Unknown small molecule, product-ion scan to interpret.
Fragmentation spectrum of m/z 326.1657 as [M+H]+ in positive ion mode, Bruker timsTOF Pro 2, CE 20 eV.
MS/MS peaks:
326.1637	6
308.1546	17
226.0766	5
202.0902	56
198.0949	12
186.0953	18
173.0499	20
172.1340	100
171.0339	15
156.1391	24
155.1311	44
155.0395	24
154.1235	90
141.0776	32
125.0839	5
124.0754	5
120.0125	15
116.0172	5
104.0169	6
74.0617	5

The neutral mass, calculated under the [M+H]+ assumption, is 326.1657 - 1.0073 = 325.1584 Da.
Entry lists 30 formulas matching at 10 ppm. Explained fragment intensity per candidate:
C11H24FN5O3S +0.1 ppm, 97%
C12H28N3O3PS -1.5 ppm, 100%
C13H28ClN3O2S -2.0 ppm, 97%
C14H23N5O2S +3.6 ppm, 100%
C12H25FN3O4P +5.4 ppm, 96%
Tie-break: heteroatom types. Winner C14H23N5O2S (+3.6 ppm, RDBE 6); runner-up C12H28N3O3PS needs more element kinds.
Reading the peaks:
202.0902 C9H16NO2S+, loss of C5H8N4
173.0499 C5H9N4OS+, loss of C9H15NO
156.1391 C9H18NO+, loss of C5H6N4OS
155.0395 C5H7N4S+, loss of C9H17NO2
154.1235 C9H16NO+, loss of C5H8N4OS
Candidate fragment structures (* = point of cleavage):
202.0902 *S(=O)C(C)C(=O)NC1CCCCC1
173.0499 *S(=O)Cc1nnnn1C1CC1
156.1391 *C(C)C(=O)NC1CCCCC1
154.1235 *C(C)C(=O)NC1CCCCC1
Structure: CC(C(=O)NC1CCCCC1)S(=O)Cc1nnnn1C1CC1 (C14H23N5O2S).
